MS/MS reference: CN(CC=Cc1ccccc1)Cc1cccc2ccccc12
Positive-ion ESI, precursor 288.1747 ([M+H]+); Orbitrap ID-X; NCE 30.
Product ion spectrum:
**+++, 30-100%** 117.0695 141.0695
